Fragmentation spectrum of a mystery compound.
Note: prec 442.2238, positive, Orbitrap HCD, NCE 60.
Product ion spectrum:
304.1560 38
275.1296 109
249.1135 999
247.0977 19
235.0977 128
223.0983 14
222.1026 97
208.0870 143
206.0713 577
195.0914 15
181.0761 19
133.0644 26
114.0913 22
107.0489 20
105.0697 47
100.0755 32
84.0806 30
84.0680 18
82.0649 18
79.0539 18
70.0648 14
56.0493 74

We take [M+H]+, so the intact neutral weighs 442.2238 - 1.0073 = 441.2165 Da.
Within 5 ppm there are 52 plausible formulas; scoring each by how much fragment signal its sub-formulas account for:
C26H27N5O2 +0.1 ppm, 100%
C21H28ClN9 +2.0 ppm, 96%
C23H28FN5O3 -2.5 ppm, 100%
C14H30F2N9O3P -2.7 ppm, 88%
Parsimony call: C26H27N5O2 (+0.1 ppm, RDBE 16) beats C23H28FN5O3, which covers the fragments equally but needs more heteroatom kinds.
Working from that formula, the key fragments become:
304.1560 C18H18N5+, loss of C8H10O2
275.1296 C17H15N4+, loss of C9H13NO2
249.1135 C15H13N4+, loss of C11H15NO2
235.0977 C14H11N4+, loss of C12H17NO2
208.0870 C13H10N3+, loss of C13H18N2O2
206.0713 C13H8N3+, loss of C13H20N2O2
105.0697 C8H9+, loss of C18H19N5O2
100.0755 C5H10NO+, loss of C21H18N4O
56.0493 C3H6N+, loss of C23H22N4O2
Each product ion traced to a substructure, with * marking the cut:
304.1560 *CN1CCN(c2nc(-c3cccnc3)nc3ccccc23)CC1
275.1296 *CCN(CC*)c1nc(-c2cccnc2)nc2ccccc12
208.0870 *c1nc(-c2cccnc2)nc2ccccc12
206.0713 *c1nc(-c2cccnc2)nc2ccccc12
All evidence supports C26H27N5O2 with the connectivity OC(COc1ccccc1)CN1CCN(c2nc(-c3cccnc3)nc3ccccc23)CC1.
